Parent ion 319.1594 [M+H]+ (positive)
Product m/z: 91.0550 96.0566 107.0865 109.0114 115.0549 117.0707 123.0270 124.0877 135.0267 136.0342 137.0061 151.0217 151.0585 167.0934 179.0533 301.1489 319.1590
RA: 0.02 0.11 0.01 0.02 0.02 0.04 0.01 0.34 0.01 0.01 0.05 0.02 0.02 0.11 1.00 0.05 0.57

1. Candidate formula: C16H22N4OS
2. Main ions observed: 179.0533 C10H11OS+, 167.0934 C7H11N4O+, 124.0877 C6H10N3+
3. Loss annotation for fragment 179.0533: C6H12N4
4. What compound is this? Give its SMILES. CCn1cnnc1CCNC(=O)c1cc2c(s1)CCC(C)C2
5. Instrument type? Bruker timsTOF Pro 2
6. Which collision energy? stepped 20/40/60 eV
7. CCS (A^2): 183.4
